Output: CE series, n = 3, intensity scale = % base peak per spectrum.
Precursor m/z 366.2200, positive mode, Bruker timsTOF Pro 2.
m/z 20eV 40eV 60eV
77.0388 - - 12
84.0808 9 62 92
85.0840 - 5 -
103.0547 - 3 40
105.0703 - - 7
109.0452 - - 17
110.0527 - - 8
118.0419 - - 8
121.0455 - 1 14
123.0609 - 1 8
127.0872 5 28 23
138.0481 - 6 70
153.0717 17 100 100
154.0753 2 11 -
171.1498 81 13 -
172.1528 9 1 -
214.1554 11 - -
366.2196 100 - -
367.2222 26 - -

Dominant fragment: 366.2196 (C19H29FN3O3+) at low energy, 153.0717 (C9H10FO+) at high energy.
Adduct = [M+H]+
Fragments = 214.1554 C10H20N3O2+; 171.1498 C9H19N2O+; 153.0717 C9H10FO+; 127.0872 C6H11N2O+; 121.0455 C8H6F+; 109.0452 C7H6F+; 103.0547 C8H7+; 84.0808 C5H10N+
Formula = C19H28FN3O3
Smiles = COc1ccc(C(C)NC(=O)N2CCCC2CN2CCOCC2)cc1F
